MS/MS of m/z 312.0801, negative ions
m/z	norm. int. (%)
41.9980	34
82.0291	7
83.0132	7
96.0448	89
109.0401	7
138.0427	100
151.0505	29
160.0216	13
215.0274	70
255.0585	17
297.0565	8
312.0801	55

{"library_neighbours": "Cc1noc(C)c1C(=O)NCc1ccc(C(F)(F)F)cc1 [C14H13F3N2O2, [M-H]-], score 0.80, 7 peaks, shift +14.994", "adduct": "[M-H]-", "neutral_mass": "313.0885", "candidate_formulas": "C11H16ClN7S (-0.8 ppm), C14H17FNO4P (-1.7 ppm), C16H15N3O2S (-3.6 ppm), C12H11N9S (+5.0 ppm); 26 CHNOPSFCl formulas within 5 ppm", "formula": "C16H15N3O2S", "precursor_ion": "C16H14N3O2S-", "diagnostic_ions": "41.9980 = cyanate", "smiles": "Cc1noc(C)c1C(=O)NCc1ccnc(-c2cccs2)c1", "instrument": "Orbitrap ID-X", "collision_energy": "30% (normalized)"}
